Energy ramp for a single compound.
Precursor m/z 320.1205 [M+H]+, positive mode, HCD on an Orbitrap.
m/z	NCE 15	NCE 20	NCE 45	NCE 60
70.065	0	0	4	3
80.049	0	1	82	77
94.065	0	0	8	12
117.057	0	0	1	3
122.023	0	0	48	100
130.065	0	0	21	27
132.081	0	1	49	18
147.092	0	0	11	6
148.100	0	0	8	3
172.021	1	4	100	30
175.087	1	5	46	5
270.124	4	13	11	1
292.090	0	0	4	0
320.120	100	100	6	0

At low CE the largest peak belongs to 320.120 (C16H16F2N3O2+); by high CE, 122.023 (C6H4NO2+) is largest.
{"formula": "C16H15F2N3O2", "smiles": "c1cc(OC(F)F)ncc1C(=O)N1CCCC1c1ccncc1"}
